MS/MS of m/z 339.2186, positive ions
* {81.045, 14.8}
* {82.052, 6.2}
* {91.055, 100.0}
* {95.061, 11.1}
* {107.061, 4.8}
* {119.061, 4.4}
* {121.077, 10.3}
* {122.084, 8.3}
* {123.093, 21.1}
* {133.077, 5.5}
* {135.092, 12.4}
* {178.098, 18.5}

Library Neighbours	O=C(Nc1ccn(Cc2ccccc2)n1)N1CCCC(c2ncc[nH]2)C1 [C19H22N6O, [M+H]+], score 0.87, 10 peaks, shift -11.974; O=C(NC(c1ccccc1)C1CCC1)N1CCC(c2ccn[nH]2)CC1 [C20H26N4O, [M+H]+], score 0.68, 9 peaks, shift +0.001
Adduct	[M+H]+
Formula	C20H26N4O
Groups	urea, benzene ring, piperidine, imidazole
Smiles	O=C(NC(c1ccccc1)C1CCC1)N1CCCC(c2ncc[nH]2)C1
Instrument	Bruker timsTOF Pro 2
Collision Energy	60 eV
Ccs	187.3
